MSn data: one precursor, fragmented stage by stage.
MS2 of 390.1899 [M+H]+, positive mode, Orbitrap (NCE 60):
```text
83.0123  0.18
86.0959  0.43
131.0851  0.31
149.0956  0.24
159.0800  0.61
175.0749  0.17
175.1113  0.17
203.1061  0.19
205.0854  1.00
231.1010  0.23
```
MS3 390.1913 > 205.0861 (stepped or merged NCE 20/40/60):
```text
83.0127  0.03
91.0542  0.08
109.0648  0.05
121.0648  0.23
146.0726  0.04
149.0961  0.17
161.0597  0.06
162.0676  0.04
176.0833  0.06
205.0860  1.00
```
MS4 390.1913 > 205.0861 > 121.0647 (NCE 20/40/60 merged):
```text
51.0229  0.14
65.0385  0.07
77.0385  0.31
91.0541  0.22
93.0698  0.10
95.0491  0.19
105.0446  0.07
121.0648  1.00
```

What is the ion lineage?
C21H28NO6+ -(C9H15NO3)-> C12H13O3+ -(C4H4O2)-> C8H9O+
What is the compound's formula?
C21H27NO6
Identify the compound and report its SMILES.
C(C)(Oc1ccc2c(C)c(C)c(=O)oc2c1C)C(=O)NC(CC(C)C)C(=O)O
